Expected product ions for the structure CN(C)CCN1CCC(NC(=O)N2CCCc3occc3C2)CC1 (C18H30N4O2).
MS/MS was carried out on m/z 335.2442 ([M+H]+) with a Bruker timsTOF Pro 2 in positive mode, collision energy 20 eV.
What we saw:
72.0813 6 C4H10N+
153.1025 12 C8H13N2O+
198.1606 100 C10H20N3O+
290.1865 22 C16H24N3O2+
335.2444 34 C18H31N4O2+
